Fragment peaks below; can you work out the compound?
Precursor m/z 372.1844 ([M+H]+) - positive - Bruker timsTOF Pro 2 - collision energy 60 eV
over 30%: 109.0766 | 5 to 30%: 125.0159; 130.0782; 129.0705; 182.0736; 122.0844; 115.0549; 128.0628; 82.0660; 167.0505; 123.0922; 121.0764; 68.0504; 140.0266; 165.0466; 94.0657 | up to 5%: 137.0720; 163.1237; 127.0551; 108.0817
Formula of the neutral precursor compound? C21H26ClN3O. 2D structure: Cc1nn(CC2CC2)c(C)c1CC(=O)NC1(c2ccc(Cl)cc2)CC1C. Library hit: N-[1-(4-chlorophenyl)-2-methylcyclopropyl]-2-[1-(cyclopropylmethyl)-3,5-dimethyl-1H-pyrazol-4-yl]acetamide.
